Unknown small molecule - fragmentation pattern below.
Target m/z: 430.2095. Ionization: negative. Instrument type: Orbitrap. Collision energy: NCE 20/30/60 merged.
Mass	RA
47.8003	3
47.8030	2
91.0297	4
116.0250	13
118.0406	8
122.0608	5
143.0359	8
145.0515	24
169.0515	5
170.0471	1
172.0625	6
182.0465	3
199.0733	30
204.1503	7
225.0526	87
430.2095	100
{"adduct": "[M-H]-", "formula": "C22H25N9O", "smiles": "CN1CCN(Cc2ccc(NC(=O)c3[nH]ncc3Nc3ncnc4[nH]ccc34)cc2)CC1"}
